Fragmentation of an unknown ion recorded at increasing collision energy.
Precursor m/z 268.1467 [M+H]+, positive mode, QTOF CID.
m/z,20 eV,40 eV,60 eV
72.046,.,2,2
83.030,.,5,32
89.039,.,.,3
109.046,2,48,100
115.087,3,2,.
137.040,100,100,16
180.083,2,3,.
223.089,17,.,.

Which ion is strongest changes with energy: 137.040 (C8H6FO+) at the low end, 109.046 (C7H6F+) at the high end.
Q: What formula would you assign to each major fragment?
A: 223.089 C11H12FN2O2+; 137.040 C8H6FO+; 109.046 C7H6F+
Q: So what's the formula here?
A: C13H18FN3O2
Q: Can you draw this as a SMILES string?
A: C(=O)(NCCNC(=O)c1ccc(F)cc1C)N(C)C
